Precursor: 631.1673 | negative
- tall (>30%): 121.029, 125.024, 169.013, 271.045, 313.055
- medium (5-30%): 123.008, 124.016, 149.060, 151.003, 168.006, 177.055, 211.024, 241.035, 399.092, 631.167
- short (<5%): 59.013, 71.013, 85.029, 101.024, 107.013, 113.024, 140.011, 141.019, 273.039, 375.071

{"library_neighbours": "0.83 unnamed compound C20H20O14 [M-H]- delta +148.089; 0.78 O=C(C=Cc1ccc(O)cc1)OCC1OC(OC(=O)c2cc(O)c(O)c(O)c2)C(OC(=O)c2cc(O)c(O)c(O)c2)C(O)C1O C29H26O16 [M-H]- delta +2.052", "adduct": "[M-H]-", "neutral_mass": "632.1741", "candidate_formulas": "C36H24N8O2S (+0.4 ppm), C30H32O15 (+0.7 ppm), C31H30ClF4N4O2P (+2.3 ppm), C19H31ClF6N8O5S (+2.4 ppm), C29H35F3O8S2 (+3.2 ppm); 533 CHNOPSFCl formulas within 5 ppm", "formula": "C30H32O15", "diagnostic_ions": "169.013 = gallate", "rdbe": "15", "groups": "ester, phenol, alcohol, glycoside, benzene ring", "smiles": "CC12CC3(O)OC(O1)C1(COC(=O)c4ccccc4)C3CC21OC1OC(COC(=O)c2cc(O)c(O)c(O)c2)C(O)C(O)C1O", "name": "galloylpaeoniflorin", "instrument": "Orbitrap ID-X", "collision_energy": "merged NCE 20/45/60"}
